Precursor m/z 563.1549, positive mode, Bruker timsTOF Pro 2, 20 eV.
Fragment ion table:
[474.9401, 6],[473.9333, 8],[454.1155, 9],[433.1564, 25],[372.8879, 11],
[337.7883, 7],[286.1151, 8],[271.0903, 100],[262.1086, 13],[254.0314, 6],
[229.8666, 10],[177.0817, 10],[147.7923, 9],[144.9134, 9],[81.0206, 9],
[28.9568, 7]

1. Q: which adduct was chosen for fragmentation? [2M+Na]+
2. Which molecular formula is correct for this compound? C15H14N2OS
